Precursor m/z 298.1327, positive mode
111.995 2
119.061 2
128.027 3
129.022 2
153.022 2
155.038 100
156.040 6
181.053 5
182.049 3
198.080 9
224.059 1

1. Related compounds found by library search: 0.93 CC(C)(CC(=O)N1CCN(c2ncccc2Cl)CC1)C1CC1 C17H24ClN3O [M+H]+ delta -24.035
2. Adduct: [M+H]+
3. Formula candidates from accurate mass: C10H21FN3O4P (+0.2 ppm), C14H20ClN3O2 (+3.4 ppm), C12H16FN5O3 (+5.7 ppm), C9H17F6N3O (-7.3 ppm); 26 CHNOPSFCl formulas within 10 ppm
4. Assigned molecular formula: C14H20ClN3O2
5. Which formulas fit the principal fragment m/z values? 198.080 C9H13ClN3+, 182.049 C8H9ClN3+, 181.053 C9H10ClN2+, 155.038 C7H8ClN2+
6. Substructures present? amide; alcohol; pyridine; piperazine; aryl chloride
7. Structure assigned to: (2S)-1-[4-(3-chloropyridin-2-yl)piperazin-1-yl]-2-hydroxy-3-methylbutan-1-one
8. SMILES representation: CC(C)C(O)C(=O)N1CCN(c2ncccc2Cl)CC1
9. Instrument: Bruker timsTOF Pro 2
10. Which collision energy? 40 eV
11. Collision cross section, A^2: 164.0
